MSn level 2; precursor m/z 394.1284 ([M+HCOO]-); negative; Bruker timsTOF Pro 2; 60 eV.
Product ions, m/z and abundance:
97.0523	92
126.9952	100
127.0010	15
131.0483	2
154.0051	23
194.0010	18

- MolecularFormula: C16H20ClN5O2
- Which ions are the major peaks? 194.0010 C9H5ClNO2-, 154.0051 C7H5ClNO-, 126.9952 C6H4ClO-, 97.0523 C3H5N4-
- Tentative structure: N(Cc1nncn1CC)C(=O)NC1CCCOc2cc(Cl)ccc21
- Any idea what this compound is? 1-(8-chloro-2,3,4,5-tetrahydro-1-benzoxepin-5-yl)-3-[(4-ethyl-4H-1,2,4-triazol-3-yl)methyl]urea
